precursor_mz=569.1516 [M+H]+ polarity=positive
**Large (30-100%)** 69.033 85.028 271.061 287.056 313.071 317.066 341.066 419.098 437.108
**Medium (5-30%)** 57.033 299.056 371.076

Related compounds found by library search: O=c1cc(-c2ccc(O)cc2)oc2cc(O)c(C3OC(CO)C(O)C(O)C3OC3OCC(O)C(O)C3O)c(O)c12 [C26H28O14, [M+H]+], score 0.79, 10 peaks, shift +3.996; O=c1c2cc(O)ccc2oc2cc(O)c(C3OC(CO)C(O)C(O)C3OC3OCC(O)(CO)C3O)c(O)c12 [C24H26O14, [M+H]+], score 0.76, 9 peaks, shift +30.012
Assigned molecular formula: C25H28O15
Main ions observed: 437.108 C20H21O11+, 419.098 C20H19O10+, 317.066 C16H13O7+, 287.056 C15H11O6+, 69.033 C4H5O+
Rings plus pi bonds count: 12
Molecule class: 1-benzopyrans
NP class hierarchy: Shikimates and Phenylpropanoids > Xanthones
Enter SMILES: COc1cc2c(=O)c3c(O)c(C4OC(COC5OCC(O)(CO)C5O)C(O)C(O)C4O)c(O)cc3oc2cc1O
What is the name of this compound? Polygalaxanthone III
Organism(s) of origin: Polygala tenuifolia, Polygala sibirica
Instrument: Orbitrap ID-X
Collision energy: merged NCE 15/20/60
